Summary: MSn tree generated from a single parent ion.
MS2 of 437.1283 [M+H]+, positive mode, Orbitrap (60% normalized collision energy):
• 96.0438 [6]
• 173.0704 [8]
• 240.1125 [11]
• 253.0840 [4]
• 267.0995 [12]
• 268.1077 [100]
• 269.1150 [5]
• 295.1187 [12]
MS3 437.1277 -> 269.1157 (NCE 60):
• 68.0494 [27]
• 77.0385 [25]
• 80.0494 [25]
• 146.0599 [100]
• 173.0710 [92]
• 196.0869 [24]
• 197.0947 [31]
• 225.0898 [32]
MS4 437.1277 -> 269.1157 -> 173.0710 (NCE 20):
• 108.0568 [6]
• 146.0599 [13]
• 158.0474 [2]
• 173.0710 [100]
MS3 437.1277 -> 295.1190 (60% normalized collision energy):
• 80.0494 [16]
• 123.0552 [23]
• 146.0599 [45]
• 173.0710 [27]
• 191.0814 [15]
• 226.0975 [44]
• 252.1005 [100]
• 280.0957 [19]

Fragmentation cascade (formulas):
C22H21N4O4S+ -(C7H6NO2S)-> C15H15N3O2+
C22H21N4O4S+ -(C6H6O2S)-> C16H15N4O2+
What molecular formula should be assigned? C22H20N4O4S
Proposed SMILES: COc1ccc(-c2cc3nc4c(c(=O)n3[nH]2)CN(S(=O)(=O)c2ccccc2)CC4)cc1
